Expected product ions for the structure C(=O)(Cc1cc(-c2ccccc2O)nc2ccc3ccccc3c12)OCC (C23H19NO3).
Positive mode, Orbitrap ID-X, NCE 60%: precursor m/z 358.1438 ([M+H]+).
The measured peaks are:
+ 0-5%	165.0700	190.0652 [C14H8N+]	193.0886 [C14H11N+]	256.1119 [C19H14N+]	258.1276 [C19H16N+]	285.1145 [C20H15NO+]	302.1176 [C20H16NO2+]
++ 5-30%	192.0807 [C14H10N+]	236.0706 [C15H10NO2+]	286.1227 [C20H16NO+]	312.1019 [C21H14NO2+]
+++ 30-100%	284.1069 [C20H14NO+]	330.1123 [C21H16NO3+]
